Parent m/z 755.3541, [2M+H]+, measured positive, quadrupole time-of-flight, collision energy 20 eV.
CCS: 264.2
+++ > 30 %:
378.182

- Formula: C22H23N3O3
- Assign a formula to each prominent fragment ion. 378.182 C22H24N3O3+
